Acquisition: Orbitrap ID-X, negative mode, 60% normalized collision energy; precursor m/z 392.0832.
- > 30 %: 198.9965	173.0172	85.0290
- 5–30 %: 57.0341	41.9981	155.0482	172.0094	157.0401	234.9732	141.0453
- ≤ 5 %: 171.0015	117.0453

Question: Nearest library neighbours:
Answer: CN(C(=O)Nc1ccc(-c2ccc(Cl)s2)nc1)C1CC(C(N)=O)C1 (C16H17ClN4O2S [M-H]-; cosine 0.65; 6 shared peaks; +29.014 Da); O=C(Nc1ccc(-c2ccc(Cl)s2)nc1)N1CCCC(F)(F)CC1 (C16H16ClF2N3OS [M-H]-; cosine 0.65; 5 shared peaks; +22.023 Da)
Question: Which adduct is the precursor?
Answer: [M-H]-
Question: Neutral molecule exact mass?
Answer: 393.0914
Question: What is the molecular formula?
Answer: C18H20ClN3O3S
Question: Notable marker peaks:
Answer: 41.9981 = cyanate
Question: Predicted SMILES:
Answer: CC1CN(C(=O)Nc2cccnc2-c2ccc(Cl)s2)CC2(CCOC2)O1
